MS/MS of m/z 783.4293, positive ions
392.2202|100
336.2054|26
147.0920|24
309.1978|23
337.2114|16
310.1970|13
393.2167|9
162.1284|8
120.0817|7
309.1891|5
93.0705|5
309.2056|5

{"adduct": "[2M+H]+", "formula": "C21H25N7O", "fragments": "392.2202 C21H26N7O+; 162.1284 C11H16N+; 147.0920 C9H11N2+; 120.0817 C8H10N+; 93.0705 C7H9+", "smiles": "O=C(C1CCN(c2ccc3nnnn3n2)CC1)N1CCCCCc2ccccc21", "instrument": "Bruker timsTOF Pro 2", "collision_energy": "60 eV", "ccs": "238.4"}
